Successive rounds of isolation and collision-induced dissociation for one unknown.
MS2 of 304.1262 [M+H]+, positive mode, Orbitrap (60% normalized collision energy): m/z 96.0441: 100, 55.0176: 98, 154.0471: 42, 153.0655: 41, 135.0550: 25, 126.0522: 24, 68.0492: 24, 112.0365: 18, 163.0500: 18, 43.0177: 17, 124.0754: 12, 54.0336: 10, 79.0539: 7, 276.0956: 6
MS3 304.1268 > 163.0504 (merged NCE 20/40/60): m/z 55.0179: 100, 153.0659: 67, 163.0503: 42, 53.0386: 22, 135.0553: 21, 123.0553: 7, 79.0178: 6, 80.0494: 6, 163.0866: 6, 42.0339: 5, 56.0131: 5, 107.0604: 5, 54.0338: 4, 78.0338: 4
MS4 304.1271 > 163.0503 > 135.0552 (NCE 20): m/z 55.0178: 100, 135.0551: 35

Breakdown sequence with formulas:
C13H17F3N3O2+ -(C5H10F3N)-> C8H7N2O2+ -(CO)-> C7H7N2O+
formula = C13H16F3N3O2
smiles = CN(CC(F)(F)F)C(=O)Cn1cnc(C2CCC2)cc1=O
